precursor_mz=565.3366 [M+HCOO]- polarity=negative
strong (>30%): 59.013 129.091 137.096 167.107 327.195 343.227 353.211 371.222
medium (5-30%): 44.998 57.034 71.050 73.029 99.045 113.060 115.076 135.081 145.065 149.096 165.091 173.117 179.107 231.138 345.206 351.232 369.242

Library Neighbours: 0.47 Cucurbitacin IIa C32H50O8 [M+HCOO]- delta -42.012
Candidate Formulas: C19H41F5N10O (-0.2 ppm), C26H52N2O4S2 (+3.0 ppm), C30H48O7 (-3.1 ppm), C27H48F3N2O2P (-4.1 ppm); 54 CHNOPSFCl formulas within 5 ppm
Formula: C30H48O7
Class: Lipids and lipid-like molecules / Steroids and steroid derivatives
Np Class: Terpenoids / Triterpenoids
Groups: ketone; alcohol; steroid-type tetracycle
Smiles: CC(C)(O)CCC(=O)C(C)(O)C1C(O)CC2(C)C3CC=C4C(CC(O)C(O)C4(C)C)C3(C)C(=O)CC12C
Name: Cucurbitacin IIb
Main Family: Cucurbitaceae
Instrument: Orbitrap ID-X
Collision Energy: NCE 60%
